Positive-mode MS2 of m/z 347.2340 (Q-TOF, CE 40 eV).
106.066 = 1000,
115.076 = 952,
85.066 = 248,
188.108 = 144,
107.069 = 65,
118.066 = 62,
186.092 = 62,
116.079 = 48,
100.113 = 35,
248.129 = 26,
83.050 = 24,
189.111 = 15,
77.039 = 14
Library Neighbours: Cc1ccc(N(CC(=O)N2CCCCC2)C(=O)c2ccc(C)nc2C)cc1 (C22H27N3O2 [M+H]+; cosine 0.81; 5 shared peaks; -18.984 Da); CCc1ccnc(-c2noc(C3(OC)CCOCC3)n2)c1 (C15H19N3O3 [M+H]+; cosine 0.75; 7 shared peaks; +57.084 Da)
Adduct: [M+H]+
Candidate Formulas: C13H30N8OS (+1.1 ppm), C20H30N2O3 (+3.1 ppm), C17H34N2O3S (-6.6 ppm), C20H33ClF2 (+8.2 ppm); 19 CHNOPSFCl formulas within 10 ppm
Formula: C20H30N2O3
Fragments: 188.108 C12H14NO+, 118.066 C8H8N+, 115.076 C6H11O2+, 106.066 C7H8N+, 85.066 C5H9O+
Smiles: COC1(C(=O)Nc2ccc(CN3CCCC(C)C3)cc2)CCOCC1
